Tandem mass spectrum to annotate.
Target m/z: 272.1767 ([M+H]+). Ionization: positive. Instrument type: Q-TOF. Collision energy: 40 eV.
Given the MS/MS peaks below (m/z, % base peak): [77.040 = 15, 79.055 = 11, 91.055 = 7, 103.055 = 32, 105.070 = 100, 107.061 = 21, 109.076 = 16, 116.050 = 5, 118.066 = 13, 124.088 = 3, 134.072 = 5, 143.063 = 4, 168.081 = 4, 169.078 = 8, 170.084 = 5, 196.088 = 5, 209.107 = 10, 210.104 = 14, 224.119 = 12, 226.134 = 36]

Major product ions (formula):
226.134 C14H16N3+; 109.076 C6H9N2+; 107.061 C6H7N2+; 105.070 C8H9+; 103.055 C8H7+
Annotated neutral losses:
C2H6O (ethanol) to 226.134
Molecular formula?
C16H21N3O
Groups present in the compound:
aniline nitrogen; benzene ring
Proper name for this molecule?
N-{[2-(ethoxymethyl)phenyl]methyl}-5,6-dimethylpyridazin-3-amine
What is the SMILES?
CCOCc1ccccc1CNc1cc(C)c(C)nn1
